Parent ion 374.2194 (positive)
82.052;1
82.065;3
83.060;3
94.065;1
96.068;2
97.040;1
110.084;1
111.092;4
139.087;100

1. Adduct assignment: [M+H]+
2. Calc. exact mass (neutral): 373.2114
3. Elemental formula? C19H27N5O3
4. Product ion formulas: 139.087 C7H11N2O+; 111.092 C6H11N2+; 83.060 C4H7N2+; 82.065 C5H8N+
5. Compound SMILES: O=C(CN1CCN(C2CC2)C1=O)N1CCC(c2nc(C3CCC3)no2)CC1
6. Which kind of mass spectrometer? Bruker timsTOF Pro 2
7. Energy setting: 60 eV
8. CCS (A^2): 193.3
